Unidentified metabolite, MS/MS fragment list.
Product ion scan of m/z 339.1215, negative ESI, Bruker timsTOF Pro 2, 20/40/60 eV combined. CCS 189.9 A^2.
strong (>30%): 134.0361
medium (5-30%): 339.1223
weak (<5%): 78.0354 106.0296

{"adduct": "[M-H]-", "formula": "C16H16N6O3", "smiles": "NC(=O)Nc1ccc(NC(=O)CCn2nc3ccccn3c2=O)cc1"}
